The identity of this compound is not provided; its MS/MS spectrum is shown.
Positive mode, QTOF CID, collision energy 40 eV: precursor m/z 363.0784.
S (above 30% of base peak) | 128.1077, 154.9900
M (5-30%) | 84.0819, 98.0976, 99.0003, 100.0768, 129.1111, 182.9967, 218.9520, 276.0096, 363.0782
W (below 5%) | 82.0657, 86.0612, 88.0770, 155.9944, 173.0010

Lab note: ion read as [M+H]+, so M = 363.0784 - 1.0073 = 362.0711 Da.
Formula: C14H19ClN2O5S, +2.2 ppm, RDBE 6 (one of 144 candidates at 10 ppm).
My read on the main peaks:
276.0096 C10H11ClNO4S+, loss of morpholine (C4H9NO)
218.9520 C7H4ClO4S+, loss of C7H16N2O
154.9900 C7H4ClO2+, loss of C7H16N2O3S
128.1077 C7H14NO+, loss of C7H6ClNO4S
100.0768 C5H10NO+, loss of C9H10ClNO4S; methylene-morpholinium
98.0976 C6H12N+, loss of C8H8ClNO5S
88.0770 C4H10NO+, loss of C10H10ClNO4S
86.0612 C4H8NO+, loss of C10H12ClNO4S
84.0819 C5H10N+, loss of C9H10ClNO5S
Substructures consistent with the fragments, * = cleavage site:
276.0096 *CC(C)NS(=O)(=O)c1ccc(C(=O)O)c(Cl)c1
218.9520 *S(=O)(=O)c1ccc(C(=O)O)c(Cl)c1
154.9900 *c1ccc(C(=O)O)c(Cl)c1
128.1077 *C(C)CN1CCOCC1
Pretty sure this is CC(CN1CCOCC1)NS(=O)(=O)c1ccc(C(=O)O)c(Cl)c1 - formula checks out as C14H19ClN2O5S.
